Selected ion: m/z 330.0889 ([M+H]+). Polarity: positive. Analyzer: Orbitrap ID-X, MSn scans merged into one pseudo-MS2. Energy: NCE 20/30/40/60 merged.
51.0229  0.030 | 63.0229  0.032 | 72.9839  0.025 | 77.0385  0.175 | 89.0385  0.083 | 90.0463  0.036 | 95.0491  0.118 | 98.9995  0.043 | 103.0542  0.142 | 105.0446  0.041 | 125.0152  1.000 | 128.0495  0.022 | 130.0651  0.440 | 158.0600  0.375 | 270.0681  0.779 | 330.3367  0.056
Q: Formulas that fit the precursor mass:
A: C18H16ClNO3 (-0.8 ppm), C10H20ClN3O5S (+1.2 ppm), C10H16N7O2PS (-2.3 ppm), C11H16ClN7OS (-2.8 ppm), C8H16F5N3O3S (-5.0 ppm); 36 CHNOPSFCl formulas within 5 ppm
Q: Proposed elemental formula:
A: C18H16ClNO3
Q: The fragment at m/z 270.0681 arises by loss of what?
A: C2H4O2
Q: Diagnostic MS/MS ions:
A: 125.0152 = chlorobenzyl; 77.0385 = phenyl
Q: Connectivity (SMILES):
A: C1(=O)N(Cc2ccccc2Cl)c2ccccc2C1(O)CC(C)=O
Q: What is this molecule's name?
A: 1-(2-chlorobenzyl)-3-hydroxy-3-(2-oxopropyl)-1,3-dihydro-2H-indol-2-one
